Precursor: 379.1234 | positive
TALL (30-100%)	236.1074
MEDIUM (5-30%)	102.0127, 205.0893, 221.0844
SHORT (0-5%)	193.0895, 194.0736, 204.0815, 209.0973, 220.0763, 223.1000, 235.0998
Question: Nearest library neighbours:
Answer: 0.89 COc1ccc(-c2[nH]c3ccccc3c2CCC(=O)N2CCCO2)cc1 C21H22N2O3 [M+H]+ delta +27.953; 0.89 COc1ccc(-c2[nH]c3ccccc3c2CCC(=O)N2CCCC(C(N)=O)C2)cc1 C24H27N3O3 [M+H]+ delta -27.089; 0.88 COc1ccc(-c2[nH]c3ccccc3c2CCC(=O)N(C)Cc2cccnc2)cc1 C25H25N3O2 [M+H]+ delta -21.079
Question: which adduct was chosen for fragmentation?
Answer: [M+H]+
Question: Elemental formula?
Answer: C20H18N4O2S
Question: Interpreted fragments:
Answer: 236.1074 C16H14NO+; 205.0893 C15H11N+; 204.0815 C15H10N+; 102.0127 C2H4N3S+
Question: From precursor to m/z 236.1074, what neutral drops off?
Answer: C4H5N3OS
Question: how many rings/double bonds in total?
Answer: 14
Question: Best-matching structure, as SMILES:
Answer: COc1ccc(-c2[nH]c3ccccc3c2CCC(=O)Nc2nncs2)cc1
Question: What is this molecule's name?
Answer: 3-[2-(4-methoxyphenyl)-1H-indol-3-yl]-N-(1,3,4-thiadiazol-2-yl)propanamide
Question: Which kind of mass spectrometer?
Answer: Bruker timsTOF Pro 2
Question: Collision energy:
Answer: 40 eV
Question: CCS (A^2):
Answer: 185.9
